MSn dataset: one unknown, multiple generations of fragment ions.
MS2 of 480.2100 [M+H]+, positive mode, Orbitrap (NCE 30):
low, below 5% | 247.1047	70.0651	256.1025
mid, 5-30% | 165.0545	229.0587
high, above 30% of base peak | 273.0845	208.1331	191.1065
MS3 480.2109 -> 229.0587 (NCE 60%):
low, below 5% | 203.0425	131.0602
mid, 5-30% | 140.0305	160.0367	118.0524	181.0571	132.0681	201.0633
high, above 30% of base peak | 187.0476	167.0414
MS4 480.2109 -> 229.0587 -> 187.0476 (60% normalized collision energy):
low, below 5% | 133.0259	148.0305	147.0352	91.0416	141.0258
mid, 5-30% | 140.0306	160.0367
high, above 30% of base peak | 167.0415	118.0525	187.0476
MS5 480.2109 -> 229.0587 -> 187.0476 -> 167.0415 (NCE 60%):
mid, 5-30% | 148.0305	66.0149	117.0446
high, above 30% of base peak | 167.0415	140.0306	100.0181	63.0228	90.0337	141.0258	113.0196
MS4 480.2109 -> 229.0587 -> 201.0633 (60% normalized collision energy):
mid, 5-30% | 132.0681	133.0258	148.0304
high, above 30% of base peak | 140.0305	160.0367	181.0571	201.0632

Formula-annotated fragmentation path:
C24H29F3N3O4+ -(C14H21NO3)-> C10H8F3N2O+ -(C2H2O)-> C8H6F3N2+ -(FH)-> C8H5F2N2+
C24H29F3N3O4+ -(C14H21NO3)-> C10H8F3N2O+ -(CO)-> C9H8F3N2+
Formula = C24H28F3N3O4
Smiles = c1cc(OC)c(OC)cc1C1CCCN1C(=O)Nc1cc(C(F)(F)F)ccc1N1CCOCC1
